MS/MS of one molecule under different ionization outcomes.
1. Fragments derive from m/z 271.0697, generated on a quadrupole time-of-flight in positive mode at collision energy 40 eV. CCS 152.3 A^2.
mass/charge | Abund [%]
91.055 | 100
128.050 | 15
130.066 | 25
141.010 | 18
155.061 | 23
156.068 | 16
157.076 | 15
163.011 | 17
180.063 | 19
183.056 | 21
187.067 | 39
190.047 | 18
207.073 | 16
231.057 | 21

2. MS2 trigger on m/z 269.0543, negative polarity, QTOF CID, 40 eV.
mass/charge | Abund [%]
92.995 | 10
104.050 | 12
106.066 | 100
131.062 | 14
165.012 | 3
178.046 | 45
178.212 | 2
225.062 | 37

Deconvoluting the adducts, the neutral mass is 270.0624 from 271.0697 as [M+H]+; 270.0616 from 269.0543 as [M-H]-.
FORMULA: C12H9F3N2O2
NAME: 1-(4-methylphenyl)-5-(trifluoromethyl)-1H-pyrazole-4-carboxylic acid
SMILES: Cc1ccc(-n2ncc(C(=O)O)c2C(F)(F)F)cc1
